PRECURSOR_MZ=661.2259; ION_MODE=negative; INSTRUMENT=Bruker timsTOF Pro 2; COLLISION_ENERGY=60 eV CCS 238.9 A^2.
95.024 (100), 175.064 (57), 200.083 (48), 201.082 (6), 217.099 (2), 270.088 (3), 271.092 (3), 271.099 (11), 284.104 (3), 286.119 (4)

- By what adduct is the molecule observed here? [2M-H]-
- Molecular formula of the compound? C16H17N3O5
- Fragment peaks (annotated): 286.119 C15H16N3O3-, 284.104 C15H14N3O3-, 200.083 C11H10N3O-, 95.024 C4H3N2O-
- Notes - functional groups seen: carboxylic acid, amide, methoxy, benzene ring, pyrimidine
- Identify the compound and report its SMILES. COC(C)(C(=O)O)C(=O)Nc1cccc(Cn2cccnc2=O)c1
